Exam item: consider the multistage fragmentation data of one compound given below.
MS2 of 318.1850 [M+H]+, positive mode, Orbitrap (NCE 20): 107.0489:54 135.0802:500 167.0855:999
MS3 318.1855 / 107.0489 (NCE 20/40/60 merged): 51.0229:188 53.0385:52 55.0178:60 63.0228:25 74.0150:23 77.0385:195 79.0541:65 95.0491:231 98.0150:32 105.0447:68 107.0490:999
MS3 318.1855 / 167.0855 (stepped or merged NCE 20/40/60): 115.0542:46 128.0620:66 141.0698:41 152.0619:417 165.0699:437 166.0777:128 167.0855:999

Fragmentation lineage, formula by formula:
C22H24NO+, minus C15H17N gives C7H7O+
C22H24NO+, minus C9H13NO gives C13H11+
Formula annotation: C22H23NO. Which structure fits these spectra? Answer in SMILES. CCOc1ccc(CNC(c2ccccc2)c2ccccc2)cc1.
